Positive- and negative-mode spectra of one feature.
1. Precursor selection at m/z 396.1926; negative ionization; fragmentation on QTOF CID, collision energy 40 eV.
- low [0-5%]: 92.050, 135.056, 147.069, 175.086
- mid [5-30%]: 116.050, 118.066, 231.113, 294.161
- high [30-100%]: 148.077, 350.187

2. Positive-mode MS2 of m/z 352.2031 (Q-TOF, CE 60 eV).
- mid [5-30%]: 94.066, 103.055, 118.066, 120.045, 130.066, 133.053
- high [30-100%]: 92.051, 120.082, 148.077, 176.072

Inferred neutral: 351.1944 from 396.1926 as [M+HCOO]-; 351.1958 from 352.2031 as [M+H]+
Determine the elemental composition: C21H25N3O2
Formula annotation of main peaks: from the [M+HCOO]- precursor, 350.187 C21H24N3O2-; 294.161 C18H20N3O-; 231.113 C13H15N2O2-; 148.077 C9H10NO-; 118.066 C8H8N-
Compound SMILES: CCC(=O)Nc1cccc(C(=O)NCC(C)N2CCc3ccccc32)c1
